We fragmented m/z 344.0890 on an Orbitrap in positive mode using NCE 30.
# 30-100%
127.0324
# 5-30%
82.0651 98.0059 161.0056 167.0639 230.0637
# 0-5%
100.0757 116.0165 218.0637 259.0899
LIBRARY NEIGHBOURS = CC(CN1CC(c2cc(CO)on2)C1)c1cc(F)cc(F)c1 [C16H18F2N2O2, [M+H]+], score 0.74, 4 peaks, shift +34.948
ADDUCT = [M+H]+
NEUTRAL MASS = 343.0813
FORMULA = C17H17N3OS2
FRAGMENTS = 167.0639 C8H11N2S+, 161.0056 C9H5OS+, 127.0324 C5H7N2S+, 98.0059 C4H4NS+, 82.0651 C5H8N+
SMILES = O=C(NCC1CCN1Cc1nccs1)c1csc2ccccc12
